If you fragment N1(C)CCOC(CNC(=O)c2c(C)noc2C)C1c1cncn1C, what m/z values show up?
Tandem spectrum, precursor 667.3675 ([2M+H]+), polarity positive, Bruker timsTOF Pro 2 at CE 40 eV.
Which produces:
- > 30 %: 334.1866
- 5–30 %: 112.0756	182.1267	277.1290
- ≤ 5 %: 252.1340
CCS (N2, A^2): 242.1
